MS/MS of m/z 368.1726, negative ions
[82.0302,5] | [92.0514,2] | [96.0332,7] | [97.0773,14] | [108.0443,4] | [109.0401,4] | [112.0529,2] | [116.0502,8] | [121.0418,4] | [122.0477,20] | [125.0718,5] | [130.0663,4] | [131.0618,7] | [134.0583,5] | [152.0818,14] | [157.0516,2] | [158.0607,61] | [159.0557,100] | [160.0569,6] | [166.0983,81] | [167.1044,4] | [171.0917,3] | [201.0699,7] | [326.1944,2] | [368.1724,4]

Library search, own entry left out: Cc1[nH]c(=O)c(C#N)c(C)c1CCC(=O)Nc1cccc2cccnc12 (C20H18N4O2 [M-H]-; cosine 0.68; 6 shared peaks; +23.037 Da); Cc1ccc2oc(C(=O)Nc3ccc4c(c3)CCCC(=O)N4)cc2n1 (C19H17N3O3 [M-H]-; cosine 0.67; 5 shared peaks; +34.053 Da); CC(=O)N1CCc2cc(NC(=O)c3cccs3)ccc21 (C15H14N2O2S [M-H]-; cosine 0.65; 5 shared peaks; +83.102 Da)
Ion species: [M-H]-
Which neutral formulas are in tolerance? C17H25F2N5S (0.0 ppm), C19H23N5O3 (-0.6 ppm), C16H33Cl2N3S (+7.2 ppm); 52 CHNOPSFCl formulas within 10 ppm
Which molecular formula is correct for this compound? C19H23N5O3
Annotate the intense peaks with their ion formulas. 166.0983 C8H12N3O-; 159.0557 C9H7N2O-; 158.0607 C10H8NO-; 152.0818 C7H10N3O-; 97.0773 C5H9N2-
Total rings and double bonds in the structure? 11
Functional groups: lactam; urea; benzene ring; piperidine
Resolved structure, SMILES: O=C(NC1CC(=O)N(c2ccccc2)C1)N1CCC(c2nc(C)no2)CC1
MS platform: Bruker timsTOF Pro 2
CE: 40 eV
CCS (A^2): 199.7
